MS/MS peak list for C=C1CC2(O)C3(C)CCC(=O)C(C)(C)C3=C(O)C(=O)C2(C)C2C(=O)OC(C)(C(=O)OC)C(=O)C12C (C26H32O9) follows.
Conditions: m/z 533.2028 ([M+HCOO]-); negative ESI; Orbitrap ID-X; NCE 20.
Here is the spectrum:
**BIG PEAKS [over 30%]** 279.0862 [C14H15O6-] 385.1643 [C22H25O6-] 455.1695 [C25H27O8-] 487.1957 [C26H31O9-]
**MID-SIZE PEAKS [5 to 30%]** 193.0867 [C11H13O3-] 207.1025 [C12H15O3-] 245.0811 [C14H13O4-] 264.0635 [C13H12O6-] 277.1071 [C15H17O5-] 411.1793 [C24H27O6-] 427.1749 [C24H27O7-]
**SMALL PEAKS [up to 5%]** 235.0969 [C13H15O4-] 305.1002 367.1891 [C23H27O4-]
